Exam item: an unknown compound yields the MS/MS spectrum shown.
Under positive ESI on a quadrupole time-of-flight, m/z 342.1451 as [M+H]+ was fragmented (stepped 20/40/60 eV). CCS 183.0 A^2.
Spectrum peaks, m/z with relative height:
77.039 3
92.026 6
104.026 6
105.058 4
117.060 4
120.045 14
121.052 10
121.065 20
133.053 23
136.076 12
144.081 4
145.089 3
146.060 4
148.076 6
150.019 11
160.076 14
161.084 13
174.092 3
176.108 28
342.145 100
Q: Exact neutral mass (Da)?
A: 341.1376
Q: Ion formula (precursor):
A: C18H20N3O4+
Q: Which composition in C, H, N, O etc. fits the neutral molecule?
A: C18H19N3O4
Q: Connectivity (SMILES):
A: COc1ccccc1N1CCC(NC(=O)c2ccc([N+](=O)[O-])cc2)C1
